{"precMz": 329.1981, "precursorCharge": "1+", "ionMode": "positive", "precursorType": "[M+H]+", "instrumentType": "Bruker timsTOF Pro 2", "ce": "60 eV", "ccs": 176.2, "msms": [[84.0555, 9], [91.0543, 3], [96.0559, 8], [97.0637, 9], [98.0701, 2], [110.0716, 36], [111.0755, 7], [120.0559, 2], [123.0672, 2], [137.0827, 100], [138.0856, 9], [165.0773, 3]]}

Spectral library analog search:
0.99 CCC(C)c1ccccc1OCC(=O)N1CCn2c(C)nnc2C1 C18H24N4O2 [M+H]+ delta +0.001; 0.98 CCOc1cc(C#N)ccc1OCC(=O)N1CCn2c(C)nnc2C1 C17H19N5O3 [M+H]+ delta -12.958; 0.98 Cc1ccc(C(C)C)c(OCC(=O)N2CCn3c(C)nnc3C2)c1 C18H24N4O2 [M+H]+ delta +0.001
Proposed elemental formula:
C18H24N4O2
Which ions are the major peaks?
137.0827 C6H9N4+, 110.0716 C5H8N3+, 96.0559 C4H6N3+, 91.0543 C7H7+, 84.0555 C3H6N3+
What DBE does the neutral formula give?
9
Proposed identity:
2-(2-tert-butylphenoxy)-1-{3-methyl-5H,6H,7H,8H-[1,2,4]triazolo[4,3-a]pyrazin-7-yl}ethan-1-one
SMILES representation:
Cc1nnc2n1CCN(C(=O)COc1ccccc1C(C)(C)C)C2
